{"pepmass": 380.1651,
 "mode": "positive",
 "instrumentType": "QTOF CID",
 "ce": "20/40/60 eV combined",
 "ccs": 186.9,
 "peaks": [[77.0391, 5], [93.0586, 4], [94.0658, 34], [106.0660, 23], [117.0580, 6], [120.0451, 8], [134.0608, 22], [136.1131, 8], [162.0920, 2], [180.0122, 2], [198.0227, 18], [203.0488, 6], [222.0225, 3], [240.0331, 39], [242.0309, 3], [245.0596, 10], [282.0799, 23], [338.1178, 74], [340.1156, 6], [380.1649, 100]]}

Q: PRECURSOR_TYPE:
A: [M+H]+
Q: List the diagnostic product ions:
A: 77.0391 = phenyl
Q: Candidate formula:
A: C18H25N3O4S
Q: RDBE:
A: 8
Q: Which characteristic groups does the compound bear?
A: amide; benzene ring
Q: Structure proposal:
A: CC(C)N(C(=O)CS(=O)(=O)Cc1nc(C(C)(C)C)no1)c1ccccc1
